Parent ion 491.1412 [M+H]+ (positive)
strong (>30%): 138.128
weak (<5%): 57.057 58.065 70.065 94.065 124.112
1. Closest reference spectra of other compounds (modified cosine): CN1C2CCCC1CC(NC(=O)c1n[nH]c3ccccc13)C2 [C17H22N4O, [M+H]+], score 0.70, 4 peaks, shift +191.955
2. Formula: C24H25Cl2FN4O2
3. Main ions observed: 138.128 C9H16N+; 124.112 C8H14N+
4. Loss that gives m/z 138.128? C15H10Cl2FN3O2
5. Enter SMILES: COc1cc2c(Nc3ccc(Cl)c(Cl)c3F)ncnc2cc1OCC1CC2CN(C)CC2C1
6. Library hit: Tesevatinib
7. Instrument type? Orbitrap ID-X
8. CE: NCE 60%
